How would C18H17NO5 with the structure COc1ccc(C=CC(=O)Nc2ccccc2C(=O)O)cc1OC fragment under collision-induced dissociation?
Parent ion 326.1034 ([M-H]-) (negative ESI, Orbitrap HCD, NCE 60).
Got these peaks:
{"peaks": [[41.998, 11], [92.050, 17], [105.034, 14], [119.050, 8], [133.029, 31], [144.045, 31], [147.045, 7], [223.063, 60], [224.071, 10], [238.087, 9], [251.058, 100], [252.066, 7]]}
